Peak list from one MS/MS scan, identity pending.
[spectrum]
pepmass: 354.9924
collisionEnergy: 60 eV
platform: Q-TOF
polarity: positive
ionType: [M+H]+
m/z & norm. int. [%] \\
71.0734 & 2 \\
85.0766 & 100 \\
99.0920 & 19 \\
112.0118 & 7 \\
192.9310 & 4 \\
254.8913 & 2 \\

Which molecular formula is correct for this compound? C11H13BrF2N2O2S
Identify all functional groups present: secondary amine, sulfonamide, benzene ring, piperazine, aryl fluoride, aryl bromide
Which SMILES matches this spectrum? CC1CN(S(=O)(=O)c2cc(Br)c(F)cc2F)CCN1
